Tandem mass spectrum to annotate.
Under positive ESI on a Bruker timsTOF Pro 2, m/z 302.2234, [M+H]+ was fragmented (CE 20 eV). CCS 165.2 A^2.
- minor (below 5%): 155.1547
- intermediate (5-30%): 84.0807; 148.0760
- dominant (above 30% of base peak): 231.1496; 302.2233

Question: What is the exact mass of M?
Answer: 301.2154
Question: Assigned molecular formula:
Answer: C18H27N3O
Question: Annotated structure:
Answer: CC(=O)Nc1ccccc1CN1CCCC1CN1CCCC1
